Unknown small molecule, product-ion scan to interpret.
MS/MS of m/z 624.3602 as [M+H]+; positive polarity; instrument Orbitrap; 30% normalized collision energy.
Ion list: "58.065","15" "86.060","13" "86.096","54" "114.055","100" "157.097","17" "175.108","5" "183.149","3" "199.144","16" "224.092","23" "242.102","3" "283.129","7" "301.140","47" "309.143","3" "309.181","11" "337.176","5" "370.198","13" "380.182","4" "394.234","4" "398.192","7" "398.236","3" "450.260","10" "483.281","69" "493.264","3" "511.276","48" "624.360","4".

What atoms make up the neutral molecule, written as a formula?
C30H49N5O9
Putative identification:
Destruxin D
In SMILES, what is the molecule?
CCC(C)C1NC(=O)C2CCCN2C(=O)C(CC(C)C(=O)O)OC(=O)CCNC(=O)C(C)N(C)C(=O)C(C(C)C)N(C)C1=O
